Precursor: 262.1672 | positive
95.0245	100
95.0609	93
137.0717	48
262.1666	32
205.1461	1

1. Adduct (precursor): [M+H]+
2. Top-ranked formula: C13H19N5O
3. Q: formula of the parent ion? C13H20N5O+
4. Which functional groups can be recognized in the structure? amide, imidazole, pyrazole
5. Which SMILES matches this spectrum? CC(C)n1cc(C(=O)N(C)Cc2nccn2C)cn1
6. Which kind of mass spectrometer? Bruker timsTOF Pro 2
7. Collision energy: stepped 20/40/60 eV
8. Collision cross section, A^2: 164.9
